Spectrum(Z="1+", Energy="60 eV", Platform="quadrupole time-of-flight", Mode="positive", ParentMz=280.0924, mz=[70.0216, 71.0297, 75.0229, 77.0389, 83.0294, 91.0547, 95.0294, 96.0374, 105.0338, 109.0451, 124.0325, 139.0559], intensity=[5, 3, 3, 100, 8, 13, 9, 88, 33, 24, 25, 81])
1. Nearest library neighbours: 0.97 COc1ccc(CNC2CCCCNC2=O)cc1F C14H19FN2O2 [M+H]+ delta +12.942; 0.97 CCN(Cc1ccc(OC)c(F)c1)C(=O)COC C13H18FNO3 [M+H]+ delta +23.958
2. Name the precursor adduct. [M+H]+
3. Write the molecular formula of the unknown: C13H14FN3OS
4. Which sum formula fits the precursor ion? C13H15FN3OS+
5. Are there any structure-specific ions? 109.0451 = fluorobenzyl, 91.0547 = benzyl/tropylium, 77.0389 = phenyl
6. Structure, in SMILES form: c1(CSc2nc(C)cc(N)n2)ccc(OC)c(F)c1
